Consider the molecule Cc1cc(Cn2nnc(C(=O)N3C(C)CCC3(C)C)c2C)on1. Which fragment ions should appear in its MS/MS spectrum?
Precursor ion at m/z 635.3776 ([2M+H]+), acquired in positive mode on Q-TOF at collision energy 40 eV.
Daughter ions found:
97.102: 12 C7H13+
177.065: 3
205.072: 4 C9H9N4O2+
222.099: 22 C9H12N5O2+
248.116: 3 C11H14N5O2+
318.193: 100 C16H24N5O2+
CCS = 237.9
